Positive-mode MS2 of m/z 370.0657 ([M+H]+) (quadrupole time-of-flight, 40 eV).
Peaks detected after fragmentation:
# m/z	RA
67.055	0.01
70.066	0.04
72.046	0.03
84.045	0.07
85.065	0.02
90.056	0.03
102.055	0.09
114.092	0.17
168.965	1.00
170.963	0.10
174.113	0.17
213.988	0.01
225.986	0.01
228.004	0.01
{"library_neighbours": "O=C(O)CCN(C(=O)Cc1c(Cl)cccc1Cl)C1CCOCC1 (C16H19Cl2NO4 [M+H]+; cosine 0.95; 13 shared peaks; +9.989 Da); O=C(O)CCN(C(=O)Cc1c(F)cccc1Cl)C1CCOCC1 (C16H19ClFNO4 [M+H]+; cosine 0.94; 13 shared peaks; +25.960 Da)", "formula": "C16H20BrNO4", "groups": "carboxylic acid, amide, benzene ring, aryl bromide", "smiles": "O=C(O)CCN(C(=O)Cc1ccccc1Br)C1CCOCC1"}
